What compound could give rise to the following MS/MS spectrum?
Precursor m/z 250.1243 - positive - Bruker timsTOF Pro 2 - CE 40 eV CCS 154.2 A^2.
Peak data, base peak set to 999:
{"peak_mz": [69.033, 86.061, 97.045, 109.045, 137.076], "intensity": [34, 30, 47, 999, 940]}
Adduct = [M+H-CH3OH]+
Neutral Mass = 281.1427
Fragments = 137.076 C9H10F+, 109.045 C7H6F+, 97.045 C6H6F+, 69.033 C4H5O+
Formula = C15H20FNO3
Smiles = O(C)C(=O)CC(C)NC(=O)C(C)(C)c1ccc(F)cc1
